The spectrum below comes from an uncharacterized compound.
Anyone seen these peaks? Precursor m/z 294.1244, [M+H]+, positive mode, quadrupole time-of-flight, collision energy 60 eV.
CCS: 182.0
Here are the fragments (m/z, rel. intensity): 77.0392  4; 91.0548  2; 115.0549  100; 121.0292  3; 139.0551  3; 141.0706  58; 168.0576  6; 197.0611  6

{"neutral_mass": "293.1164", "precursor_ion": "C17H16N3O2+", "diagnostic_ions": "77.0392 = phenyl", "formula": "C17H15N3O2", "groups": "amide; benzene ring; pyrazole", "smiles": "Cn1cc(NC(=O)c2ccc(Oc3ccccc3)cc2)cn1"}
